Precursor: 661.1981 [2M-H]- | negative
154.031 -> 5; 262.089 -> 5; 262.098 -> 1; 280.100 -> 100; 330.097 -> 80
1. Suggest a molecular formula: C15H16F3NO4
2. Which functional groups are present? carboxylic acid, amide, benzene ring, aryl fluoride
3. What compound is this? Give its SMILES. O=C(NC1CCC(C(=O)O)CC1)c1ccc(F)cc1OC(F)F
4. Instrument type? Bruker timsTOF Pro 2
5. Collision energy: 20/40/60 eV combined
6. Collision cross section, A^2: 249.6
